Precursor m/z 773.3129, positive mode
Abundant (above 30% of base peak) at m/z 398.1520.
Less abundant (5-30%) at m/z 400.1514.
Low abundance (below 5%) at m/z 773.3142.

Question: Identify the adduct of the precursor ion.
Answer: [2M+Na]+
Question: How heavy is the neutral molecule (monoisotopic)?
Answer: 375.1617
Question: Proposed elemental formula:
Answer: C19H25N3O3S
Question: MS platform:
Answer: Bruker timsTOF Pro 2
Question: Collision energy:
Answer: 20 eV
Question: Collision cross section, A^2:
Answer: 263.9
